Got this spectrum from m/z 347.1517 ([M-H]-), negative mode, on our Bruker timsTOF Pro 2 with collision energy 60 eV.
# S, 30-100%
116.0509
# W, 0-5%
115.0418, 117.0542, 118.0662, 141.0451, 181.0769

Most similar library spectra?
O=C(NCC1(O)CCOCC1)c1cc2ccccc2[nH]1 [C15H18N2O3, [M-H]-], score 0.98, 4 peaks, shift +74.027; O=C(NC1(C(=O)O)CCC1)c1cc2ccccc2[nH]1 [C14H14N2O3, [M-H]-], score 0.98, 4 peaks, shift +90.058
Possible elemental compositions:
C20H20N4O2 (+1.0 ppm), C12H21F5N4O2 (+1.5 ppm), C16H25FO7 (+1.6 ppm), C18H19F3N4 (+8.0 ppm); 62 CHNOPSFCl formulas within 10 ppm
So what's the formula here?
C20H20N4O2
List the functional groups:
amide, lactam, benzene ring, pyridine, indole
Identify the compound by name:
N-{[(2R,3S)-1-methyl-5-oxo-2-(pyridin-4-yl)pyrrolidin-3-yl]methyl}-1H-indole-2-carboxamide
Any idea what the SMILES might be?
C1(=O)CC(CNC(=O)c2cc3ccccc3[nH]2)C(c2ccncc2)N1C
